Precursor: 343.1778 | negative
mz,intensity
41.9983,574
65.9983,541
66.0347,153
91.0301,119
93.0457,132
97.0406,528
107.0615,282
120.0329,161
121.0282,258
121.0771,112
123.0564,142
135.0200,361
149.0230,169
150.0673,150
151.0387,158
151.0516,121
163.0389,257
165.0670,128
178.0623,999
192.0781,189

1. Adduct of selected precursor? [M-H]-
2. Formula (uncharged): C18H24N4O3
3. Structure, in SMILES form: CCc1noc2nc(C)n(CC(=O)NCCC3=CCCCC3)c(=O)c12
4. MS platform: Orbitrap ID-X
5. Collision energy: 60% (normalized)
